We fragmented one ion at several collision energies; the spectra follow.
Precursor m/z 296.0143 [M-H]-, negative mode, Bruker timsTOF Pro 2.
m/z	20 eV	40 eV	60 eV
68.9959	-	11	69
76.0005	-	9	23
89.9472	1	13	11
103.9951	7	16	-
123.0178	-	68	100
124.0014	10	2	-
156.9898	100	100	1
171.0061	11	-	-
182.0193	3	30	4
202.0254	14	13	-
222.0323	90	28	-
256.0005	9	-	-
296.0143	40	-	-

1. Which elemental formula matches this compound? C9H10F3N3OS2
2. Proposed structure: c1(C2CC2)nnc(SCC(=O)NCC(F)(F)F)s1
